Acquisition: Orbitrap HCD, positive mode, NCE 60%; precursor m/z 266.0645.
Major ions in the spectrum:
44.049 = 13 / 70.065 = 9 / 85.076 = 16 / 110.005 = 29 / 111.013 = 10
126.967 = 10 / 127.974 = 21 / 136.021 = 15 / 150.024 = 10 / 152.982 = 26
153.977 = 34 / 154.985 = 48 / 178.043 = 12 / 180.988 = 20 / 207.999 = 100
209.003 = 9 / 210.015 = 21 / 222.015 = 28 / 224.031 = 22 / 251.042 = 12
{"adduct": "[M]+", "neutral_mass": "266.0660", "precursor_ion": "C11H14N4S2+", "fragments": "222.015 C9H8N3S2+, 207.999 C8H6N3S2+, 154.985 C6H5NS2+, 153.977 C6H4NS2+, 110.005 C5H4NS+", "formula": "C11H14N4S2", "smiles": "C1CN(C2=NN=C(c3cccs3)CS2)CCN1", "name": "ZERENEX ZXG007313"}
